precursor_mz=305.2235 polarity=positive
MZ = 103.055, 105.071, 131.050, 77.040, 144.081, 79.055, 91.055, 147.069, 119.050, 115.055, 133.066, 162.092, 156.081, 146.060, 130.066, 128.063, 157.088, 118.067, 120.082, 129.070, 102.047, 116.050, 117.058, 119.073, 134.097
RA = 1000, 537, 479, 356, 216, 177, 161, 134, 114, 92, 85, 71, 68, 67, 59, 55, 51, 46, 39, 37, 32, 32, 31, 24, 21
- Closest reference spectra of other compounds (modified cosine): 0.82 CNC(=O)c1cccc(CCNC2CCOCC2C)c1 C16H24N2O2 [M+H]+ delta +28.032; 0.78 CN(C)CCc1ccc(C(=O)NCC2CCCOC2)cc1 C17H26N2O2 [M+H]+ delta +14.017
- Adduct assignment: [M+H]+
- Formula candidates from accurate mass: C16H33O3P (-1.7 ppm), C17H33ClO2 (-2.2 ppm), C18H28N2O2 (+3.8 ppm); 10 CHNOPSFCl formulas within 10 ppm
- Determine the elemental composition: C18H28N2O2
- SMILES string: CNC(=O)c1cccc(CCNC2CC(C)(C)OC2(C)C)c1
- MS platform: Bruker timsTOF Pro 2
- CE: 60 eV
- CCS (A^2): 175.9
